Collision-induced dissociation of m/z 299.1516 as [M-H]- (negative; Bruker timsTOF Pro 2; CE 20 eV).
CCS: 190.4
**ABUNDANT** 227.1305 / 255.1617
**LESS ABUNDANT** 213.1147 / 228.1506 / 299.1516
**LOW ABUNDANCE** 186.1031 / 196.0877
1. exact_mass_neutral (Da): 300.1586
2. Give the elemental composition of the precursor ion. C16H19N4O2-
3. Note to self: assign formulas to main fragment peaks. 255.1617 C15H19N4-, 227.1305 C13H15N4-, 213.1147 C12H13N4-
4. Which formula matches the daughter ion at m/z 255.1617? C15H19N4-
5. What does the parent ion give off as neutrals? CO2 (carbon dioxide) to 255.1617
6. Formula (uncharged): C16H20N4O2
7. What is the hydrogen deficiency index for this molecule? 9
8. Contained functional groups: carboxylic acid; pyrazole; pyrimidine
9. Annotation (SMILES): CC(C)c1nc(C=Cc2cnn(C(C)C)c2)ncc1C(=O)O
